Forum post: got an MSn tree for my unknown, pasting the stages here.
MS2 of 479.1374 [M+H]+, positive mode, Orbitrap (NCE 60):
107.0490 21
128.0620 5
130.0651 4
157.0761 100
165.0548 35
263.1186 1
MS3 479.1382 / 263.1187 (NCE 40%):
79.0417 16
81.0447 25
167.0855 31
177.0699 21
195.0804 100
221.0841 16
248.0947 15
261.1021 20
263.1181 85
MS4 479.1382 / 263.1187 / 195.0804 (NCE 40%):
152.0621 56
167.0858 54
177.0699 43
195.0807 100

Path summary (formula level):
C24H23N4O5S+, minus C7H8N2O4S gives C17H15N2O+
Question: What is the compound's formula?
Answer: C24H22N4O5S
Question: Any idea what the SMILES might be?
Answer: O=C(O)COc1cccc(CN(Cc2ccc(-n3cccn3)cc2)S(=O)(=O)c2cccnc2)c1
Question: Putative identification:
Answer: Taprenepag
